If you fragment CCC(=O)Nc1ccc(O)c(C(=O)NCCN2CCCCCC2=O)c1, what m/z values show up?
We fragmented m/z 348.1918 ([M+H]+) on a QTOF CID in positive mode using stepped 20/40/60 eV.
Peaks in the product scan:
(140.1074, 100) <C8H14NO+>;(157.1339, 24) <C8H17N2O+>;(348.1926, 20) <C18H26N3O4+>;(192.0660, 9) <C10H10NO3+>;(139.1233, 9) <C8H15N2+>;(292.1656, 4) <C15H22N3O3+>;(108.0446, 3) <C6H6NO+>;(235.1083, 3) <C12H15N2O3+>;(112.1123, 2) <C7H14N+>
